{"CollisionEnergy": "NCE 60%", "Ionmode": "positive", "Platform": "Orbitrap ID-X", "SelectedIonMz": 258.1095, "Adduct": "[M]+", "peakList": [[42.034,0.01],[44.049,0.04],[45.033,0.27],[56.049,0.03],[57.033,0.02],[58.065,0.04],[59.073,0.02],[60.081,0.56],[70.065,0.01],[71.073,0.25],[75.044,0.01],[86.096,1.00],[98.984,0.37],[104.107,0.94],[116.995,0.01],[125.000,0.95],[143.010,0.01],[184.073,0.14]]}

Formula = C8H21NO6P+
Fragments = 184.073 C5H15NO4P+, 125.000 C2H6O4P+, 104.107 C5H14NO+, 98.984 H4O4P+, 86.096 C5H12N+, 71.073 C4H9N+, 60.081 C3H10N+, 45.033 C2H5O+
Np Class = Fatty acids > Glycerophospholipids
Smiles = OCC(O)COP(=O)(O)OCC[N+](C)(C)C
Name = Choline Alfoscerate
Reported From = Homo sapiens, Caenorhabditis elegans
